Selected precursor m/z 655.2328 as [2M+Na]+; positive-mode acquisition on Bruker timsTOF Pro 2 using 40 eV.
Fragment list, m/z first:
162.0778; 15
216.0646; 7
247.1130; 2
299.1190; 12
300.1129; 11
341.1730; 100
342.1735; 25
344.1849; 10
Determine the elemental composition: C17H17FN2O3
Elemental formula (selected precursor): C34H34F2N4NaO6+
Structure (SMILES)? C1C(F)CC(CO)N1C(=O)c1ccc(-c2ccccc2)[nH]c1=O
